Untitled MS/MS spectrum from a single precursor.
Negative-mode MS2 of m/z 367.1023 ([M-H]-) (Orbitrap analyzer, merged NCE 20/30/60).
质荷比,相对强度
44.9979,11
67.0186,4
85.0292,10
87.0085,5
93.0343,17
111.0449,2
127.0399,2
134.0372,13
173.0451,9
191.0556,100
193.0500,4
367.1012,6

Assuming [M-H]-, subtracting the adduct gives 367.1023 + 1.0073 = 368.1096 Da for the neutral.
Candidates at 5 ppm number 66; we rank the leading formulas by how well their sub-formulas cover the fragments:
C11H21N4O8P -0.3 ppm, 100%
C10H17FN6O8 +1.1 ppm, 100%
C15H22F2O6S -2.6 ppm, 100%
C11H13FN10O4 -2.6 ppm, 100%
C17H20O9 -3.1 ppm, 100%
Parsimony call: C17H20O9 (-3.1 ppm, RDBE 8) beats C11H21N4O8P, which covers the fragments equally but needs more heteroatom kinds.
Fragments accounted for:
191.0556 C7H11O6-, loss of a feruloyl unit (C10H8O3); quinate
173.0451 C7H9O5-, loss of C10H10O4
134.0372 C8H6O2-, loss of C9H13O7
93.0343 C6H5O-, loss of C11H14O8
87.0085 C3H3O3-, loss of C14H16O6
85.0292 C4H5O2-, loss of C13H14O7
44.9979 CHO2-, loss of C16H18O7
Substructures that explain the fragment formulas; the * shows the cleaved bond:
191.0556 *OC1CC(O)(C(=O)O)CC(O)C1O
173.0451 *C1CC(O)(C(=O)O)CC(O)C1O
134.0372 *C=Cc1ccc(O)c(O*)c1
93.0343 *c1ccc(O)c(*)c1
NPClassifier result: Shikimates and Phenylpropanoids; Phenylpropanoids (C6-C3); Cinnamic acids and derivatives
Which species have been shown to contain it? Coffea canephora, Artemisia annua, Prunus cerasus, among others
Answer: C17H20O9, COc1cc(C=CC(=O)OC2CC(O)(C(=O)O)CC(O)C2O)ccc1O
